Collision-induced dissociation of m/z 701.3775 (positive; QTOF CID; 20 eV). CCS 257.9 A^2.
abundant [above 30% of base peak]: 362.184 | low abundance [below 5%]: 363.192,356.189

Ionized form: [2M+Na]+. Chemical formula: C20H25N3O2. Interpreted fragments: 362.184 C20H25N3NaO2+.
